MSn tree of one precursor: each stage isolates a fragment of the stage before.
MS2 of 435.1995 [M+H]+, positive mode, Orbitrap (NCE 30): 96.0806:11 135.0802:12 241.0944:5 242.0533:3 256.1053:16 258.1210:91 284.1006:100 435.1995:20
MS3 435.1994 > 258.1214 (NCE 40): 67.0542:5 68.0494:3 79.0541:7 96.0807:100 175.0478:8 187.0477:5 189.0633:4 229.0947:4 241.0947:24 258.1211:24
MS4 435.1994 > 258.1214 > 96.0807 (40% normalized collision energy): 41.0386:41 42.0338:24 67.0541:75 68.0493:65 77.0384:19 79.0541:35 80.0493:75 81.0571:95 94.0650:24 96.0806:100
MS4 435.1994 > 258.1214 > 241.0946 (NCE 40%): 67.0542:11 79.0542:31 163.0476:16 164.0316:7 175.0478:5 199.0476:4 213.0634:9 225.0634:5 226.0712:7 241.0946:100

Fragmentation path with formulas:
C22H26F3N4O2+ -(C10H11NO2)-> C12H15F3N3+ -(C6H5F3N2)-> C6H10N+
C22H26F3N4O2+ -(C10H11NO2)-> C12H15F3N3+ -(H3N)-> C12H12F3N2+
What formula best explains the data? C22H25F3N4O2
Q: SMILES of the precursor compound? COc1ccc(CCNC(=O)N2CCC3CN(c4ccc(C(F)(F)F)cn4)CC32)cc1
